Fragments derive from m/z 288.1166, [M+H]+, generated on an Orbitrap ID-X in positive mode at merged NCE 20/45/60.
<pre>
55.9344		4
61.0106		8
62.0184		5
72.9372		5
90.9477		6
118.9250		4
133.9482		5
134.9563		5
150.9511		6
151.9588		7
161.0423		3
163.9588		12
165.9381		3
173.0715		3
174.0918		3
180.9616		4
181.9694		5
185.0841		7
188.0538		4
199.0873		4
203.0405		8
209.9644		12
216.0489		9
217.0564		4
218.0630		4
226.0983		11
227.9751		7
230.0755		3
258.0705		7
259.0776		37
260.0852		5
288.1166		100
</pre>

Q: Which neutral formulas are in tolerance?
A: C9H16F3N3O4 (+0.1 ppm), C15H17N3OS (+0.3 ppm), C7H19ClFN7S (-0.7 ppm), C7H21N5O3S2 (+2.6 ppm), C12H18FN3O2S (-3.7 ppm); 13 CHNOPSFCl formulas within 5 ppm
Q: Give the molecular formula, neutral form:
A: C15H17N3OS
Q: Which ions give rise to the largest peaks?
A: 260.0852 C13H14N3OS+; 259.0776 C13H13N3OS+; 258.0705 C13H12N3OS+; 217.0564 C12H11NOS+; 216.0489 C12H10NOS+; 188.0538 C11H10NS+
Q: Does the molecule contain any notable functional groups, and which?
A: lactam, benzene ring, thiazole
Q: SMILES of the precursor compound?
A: s1c(NCC)nc(-c2ccc3c(c2)CC(=O)N3C)c1C
